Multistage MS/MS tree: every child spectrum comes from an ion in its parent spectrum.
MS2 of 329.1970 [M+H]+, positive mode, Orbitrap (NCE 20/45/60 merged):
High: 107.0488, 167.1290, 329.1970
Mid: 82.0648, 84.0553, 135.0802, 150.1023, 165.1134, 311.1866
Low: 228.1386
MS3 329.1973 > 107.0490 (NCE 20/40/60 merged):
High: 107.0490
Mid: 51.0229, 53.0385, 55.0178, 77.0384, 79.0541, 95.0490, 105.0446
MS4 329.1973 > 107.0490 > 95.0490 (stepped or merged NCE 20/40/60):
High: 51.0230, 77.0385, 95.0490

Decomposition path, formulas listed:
C18H25N4O2+ -(C11H18N4O)-> C7H7O+ -(C)-> C6H7O+
What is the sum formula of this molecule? C18H24N4O2
Title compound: 2-(4-ETHOXYPHENYL)-1-[4-(4-METHYL-4H-1,2,4-TRIAZOL-3-YL)PIPERIDIN-1-YL]ETHAN-1-ONE
Putative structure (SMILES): CCOc1ccc(CC(=O)N2CCC(c3nncn3C)CC2)cc1
